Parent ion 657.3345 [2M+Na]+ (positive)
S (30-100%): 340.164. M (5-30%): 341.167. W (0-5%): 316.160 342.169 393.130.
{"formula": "C17H23N3O3", "fragments": "340.164 C17H23N3NaO3+", "instrument": "Bruker timsTOF Pro 2", "collision_energy": "20 eV", "ccs": "254.2"}
